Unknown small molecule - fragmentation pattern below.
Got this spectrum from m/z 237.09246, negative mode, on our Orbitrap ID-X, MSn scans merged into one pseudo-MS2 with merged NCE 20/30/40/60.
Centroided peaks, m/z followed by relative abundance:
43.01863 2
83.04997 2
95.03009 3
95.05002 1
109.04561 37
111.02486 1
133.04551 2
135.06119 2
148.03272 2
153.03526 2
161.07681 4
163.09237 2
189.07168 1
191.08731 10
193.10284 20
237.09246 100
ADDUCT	[M-H]-
NEUTRAL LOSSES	CO2 (carbon dioxide) to 193.10284; CH2O2 (formic acid (or H2O + CO)) to 191.08731
FORMULA	C13H15FO3
SMILES	O=C(O)C1(Cc2ccc(F)cc2)CCCCO1
